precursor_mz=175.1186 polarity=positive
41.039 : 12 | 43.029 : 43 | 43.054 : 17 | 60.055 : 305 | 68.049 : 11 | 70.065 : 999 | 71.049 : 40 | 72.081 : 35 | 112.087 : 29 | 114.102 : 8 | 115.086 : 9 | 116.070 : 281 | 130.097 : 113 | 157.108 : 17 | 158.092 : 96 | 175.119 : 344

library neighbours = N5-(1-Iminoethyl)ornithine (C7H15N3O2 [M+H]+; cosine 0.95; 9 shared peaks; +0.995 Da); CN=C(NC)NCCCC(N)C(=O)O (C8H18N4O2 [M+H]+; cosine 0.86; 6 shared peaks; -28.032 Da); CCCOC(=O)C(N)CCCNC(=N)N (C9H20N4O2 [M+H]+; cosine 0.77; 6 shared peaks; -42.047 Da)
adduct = [M+H]+
neutral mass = 174.1117
formula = C6H14N4O2
fragments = 158.092 C6H12N3O2+, 130.097 C5H12N3O+, 116.070 C5H10NO2+, 70.065 C4H8N+, 60.055 CH6N3+
class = Organic acids and derivatives > Carboxylic acids and derivatives > Amino acids, peptides, and analogues
smiles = NC(N)=NCCCC(N)C(=O)O
name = Arginine
instrument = Orbitrap ID-X, MSn scans merged into one pseudo-MS2
collision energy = stepped or merged NCE 20/30/40/60
